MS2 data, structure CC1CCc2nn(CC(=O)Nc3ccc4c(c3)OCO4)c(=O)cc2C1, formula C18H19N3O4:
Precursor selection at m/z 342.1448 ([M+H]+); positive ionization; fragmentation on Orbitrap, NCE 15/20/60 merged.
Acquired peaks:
S (30-100%) | 177.1022 [C10H13N2O+]; 205.0971 [C11H13N2O2+]
M (5-30%) | 149.1072 [C9H13N2+]
W (0-5%) | 134.0724; 148.0756 [C9H10NO+]; 149.0835 [C9H11NO+]; 195.1128; 342.1450 [C18H20N3O4+]
